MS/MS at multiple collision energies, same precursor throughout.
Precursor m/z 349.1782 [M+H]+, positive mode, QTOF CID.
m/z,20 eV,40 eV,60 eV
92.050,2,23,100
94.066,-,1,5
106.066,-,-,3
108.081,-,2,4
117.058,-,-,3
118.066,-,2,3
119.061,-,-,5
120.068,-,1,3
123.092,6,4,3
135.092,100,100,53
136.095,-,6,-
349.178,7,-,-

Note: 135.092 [C8H11N2+] is the top peak at low CE, replaced by 92.050 [C6H6N+] once the energy is high.
FRAGMENTS: 135.092 C8H11N2+; 92.050 C6H6N+
FORMULA: C19H20N6O
SMILES: CN(C)c1ncccc1CNc1ccc(C(=O)Nc2ccccc2)nn1
